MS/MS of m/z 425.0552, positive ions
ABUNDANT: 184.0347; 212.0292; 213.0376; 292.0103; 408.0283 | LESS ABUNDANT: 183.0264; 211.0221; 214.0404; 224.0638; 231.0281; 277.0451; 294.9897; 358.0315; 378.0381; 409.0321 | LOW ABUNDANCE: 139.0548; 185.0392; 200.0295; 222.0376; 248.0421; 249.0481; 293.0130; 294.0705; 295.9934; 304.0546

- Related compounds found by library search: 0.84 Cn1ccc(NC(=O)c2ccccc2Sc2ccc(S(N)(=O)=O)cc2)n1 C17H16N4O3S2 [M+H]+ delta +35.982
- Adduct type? [M+H]+
- Possible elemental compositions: C9H16ClF3N8O2S2 (+0.2 ppm), C17H14F2N4O3S2 (+0.9 ppm), C18H15F2N2O4PS (+5.0 ppm), C18H17Cl2F3O4 (+5.5 ppm), C23H18ClO2PS (+6.0 ppm); 326 CHNOPSFCl formulas within 10 ppm
- Which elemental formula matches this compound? C17H14F2N4O3S2
- What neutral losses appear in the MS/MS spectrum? H3N (ammonia) to 408.0283
- Please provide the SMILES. NS(=O)(=O)c1ccc(Sc2ccccc2C(=O)Nc2cnn(C(F)F)c2)cc1
- MS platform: Bruker timsTOF Pro 2
- Energy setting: 20/40/60 eV combined
- Collision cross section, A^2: 190.9
